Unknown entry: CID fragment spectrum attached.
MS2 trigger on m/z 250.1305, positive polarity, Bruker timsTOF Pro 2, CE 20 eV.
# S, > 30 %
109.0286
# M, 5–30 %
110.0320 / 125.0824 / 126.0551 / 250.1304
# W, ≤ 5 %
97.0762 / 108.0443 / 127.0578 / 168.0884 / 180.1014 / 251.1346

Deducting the [M+H]+ adduct from the precursor gives 250.1305 - 1.0073 = 249.1232 Da.
Of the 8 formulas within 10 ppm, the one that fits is C11H15N5O2 (+2.6 ppm, RDBE 7).
Fragment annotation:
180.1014 C10H14NO2+, loss of CH2N4
126.0551 C6H8NO2+, loss of C5H8N4
125.0824 C5H9N4+, loss of C6H7NO2
109.0286 C6H5O2+, loss of C5H11N5
For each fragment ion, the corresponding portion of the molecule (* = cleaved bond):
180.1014 *C(CCC)NC(=O)c1occc1C
126.0551 *NC(=O)c1occc1C
125.0824 *C(CCC)c1nnn[nH]1
109.0286 *C(=O)c1occc1C
Formula C11H15N5O2 - structure CCCC(NC(=O)c1occc1C)c1nnn[nH]1.
